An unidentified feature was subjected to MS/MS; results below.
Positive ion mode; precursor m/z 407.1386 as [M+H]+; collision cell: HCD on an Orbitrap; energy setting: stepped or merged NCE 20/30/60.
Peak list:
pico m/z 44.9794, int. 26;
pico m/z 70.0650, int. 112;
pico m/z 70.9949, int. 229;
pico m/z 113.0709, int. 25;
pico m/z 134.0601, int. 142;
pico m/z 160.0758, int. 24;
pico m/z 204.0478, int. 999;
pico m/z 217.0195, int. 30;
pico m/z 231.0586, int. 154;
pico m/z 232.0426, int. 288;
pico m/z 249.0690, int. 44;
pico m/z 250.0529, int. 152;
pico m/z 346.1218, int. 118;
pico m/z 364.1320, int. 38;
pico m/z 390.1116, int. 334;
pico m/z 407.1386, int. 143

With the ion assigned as [M+H]+, the free molecule has mass 407.1386 - 1.0073 = 406.1313.
With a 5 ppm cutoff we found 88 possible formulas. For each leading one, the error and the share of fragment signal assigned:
C10H24ClFN8O4S -0.1 ppm, 94%
C12H21F3N4O8 +0.4 ppm, 84%
C18H22N4O5S +0.6 ppm, 100%
C16H24F2N4O2S2 +1.1 ppm, 83%
Since C18H22N4O5S explains more fragment intensity than any rival, it was chosen (+0.6 ppm, RDBE 10).
Major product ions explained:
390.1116 C18H20N3O5S+, loss of ammonia (H3N)
346.1218 C17H20N3O3S+, loss of CH3NO2
249.0690 C12H13N2O2S+, loss of C6H10N2O3
232.0426 C12H10NO2S+, loss of C6H13N3O3
231.0586 C12H11N2OS+, loss of C6H12N2O4
204.0478 C11H10NOS+, loss of C7H13N3O4
70.0650 C4H8N+, loss of C14H15N3O5S
Bond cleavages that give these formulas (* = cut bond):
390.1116 *C(=O)NCCCC(NC(=O)Cc1csc(-c2ccccc2OC)n1)C(=O)O
249.0690 *NC(=O)Cc1csc(-c2ccccc2OC)n1
232.0426 *C(=O)Cc1csc(-c2ccccc2OC)n1
204.0478 *Cc1csc(-c2ccccc2OC)n1
Result: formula C18H22N4O5S, SMILES COc1ccccc1-c1nc(CC(=O)NC(CCCNC(N)=O)C(=O)O)cs1
